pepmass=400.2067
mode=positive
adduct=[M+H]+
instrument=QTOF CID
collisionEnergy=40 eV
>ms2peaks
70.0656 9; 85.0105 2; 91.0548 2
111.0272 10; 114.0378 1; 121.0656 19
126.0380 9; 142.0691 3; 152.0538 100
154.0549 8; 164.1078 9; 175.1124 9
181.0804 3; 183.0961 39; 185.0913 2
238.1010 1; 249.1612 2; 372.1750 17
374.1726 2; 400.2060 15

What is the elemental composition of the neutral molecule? C22H29N3O2S
From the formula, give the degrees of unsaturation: 10
Structure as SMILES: COc1ccccc1C1(CNC(=O)N(C)C2CCCc3nc(C)sc32)CCC1
